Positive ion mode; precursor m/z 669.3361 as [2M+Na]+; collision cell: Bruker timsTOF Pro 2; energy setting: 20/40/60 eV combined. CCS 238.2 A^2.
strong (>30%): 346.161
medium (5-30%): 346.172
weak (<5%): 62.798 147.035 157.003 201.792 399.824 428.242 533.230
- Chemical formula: C18H21N5O
